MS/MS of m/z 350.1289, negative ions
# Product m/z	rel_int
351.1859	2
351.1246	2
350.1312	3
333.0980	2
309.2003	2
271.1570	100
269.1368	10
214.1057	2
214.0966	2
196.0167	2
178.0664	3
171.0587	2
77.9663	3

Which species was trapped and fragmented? [M-H]-
Which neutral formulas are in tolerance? C15H21N5O3S (-1.0 ppm), C9H20F3N5O6 (-1.1 ppm), C14H25NO7S (+2.9 ppm), C11H23F2NO9 (+5.9 ppm), C20H18FN3O2 (-6.1 ppm); 65 CHNOPSFCl formulas within 10 ppm
Determine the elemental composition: C15H21N5O3S
What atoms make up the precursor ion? C15H20N5O3S-
Functional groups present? amide, tertiary amine, nitrile, sulfonamide, benzene ring, piperidine
Predicted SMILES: N#Cc1cccc(NC(=O)CCN2CCC(NS(N)(=O)=O)CC2)c1
Instrument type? Bruker timsTOF Pro 2
Which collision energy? 20 eV
Collision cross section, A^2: 189.8
